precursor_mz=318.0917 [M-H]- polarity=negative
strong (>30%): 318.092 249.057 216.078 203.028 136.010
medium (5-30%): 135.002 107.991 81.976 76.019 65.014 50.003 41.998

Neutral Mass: 319.0991
Candidate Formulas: C15H17N3O3S (-0.3 ppm), C14H19ClFNO4 (+1.0 ppm), C13H11F2N7O (-1.1 ppm), C9H18N7O2PS (+3.0 ppm), C15H15ClFN5 (-3.2 ppm); 29 CHNOPSFCl formulas within 5 ppm
Formula: C15H17N3O3S
Fragments: 203.028 C10H7N2OS-, 136.010 C6H4N2S-, 135.002 C6H3N2S-, 50.003 C3N-, 41.998 CNO-
Smiles: Cc1c(C(=O)N2CCOCC2)sc(NC(=O)C2CC2)c1C#N
Name: N-[3-cyano-4-methyl-5-(morpholin-4-ylcarbonyl)thien-2-yl]cyclopropanecarboxamide
Instrument: Orbitrap ID-X, MSn scans merged into one pseudo-MS2
Collision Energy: NCE 20/40/60 merged
